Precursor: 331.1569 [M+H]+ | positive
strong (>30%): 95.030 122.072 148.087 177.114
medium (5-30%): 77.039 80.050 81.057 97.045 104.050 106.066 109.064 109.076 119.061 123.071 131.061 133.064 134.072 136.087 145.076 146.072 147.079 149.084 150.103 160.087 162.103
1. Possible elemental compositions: C17H19FN4O2 (+1.3 ppm), C16H23FO6 (+5.3 ppm), C17H28ClO2P (-5.8 ppm), C18H28Cl2O (-6.4 ppm), C17H24F2O2S (+9.4 ppm); 51 CHNOPSFCl formulas within 10 ppm
2. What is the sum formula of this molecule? C17H19FN4O2
3. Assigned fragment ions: 148.087 C8H10N3+, 122.072 C6H8N3+, 95.030 C6H4F+
4. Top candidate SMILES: Nc1nccc(C2CCCN(C(=O)COc3ccc(F)cc3)C2)n1
5. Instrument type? Bruker timsTOF Pro 2
6. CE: 60 eV
7. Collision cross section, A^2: 171.5
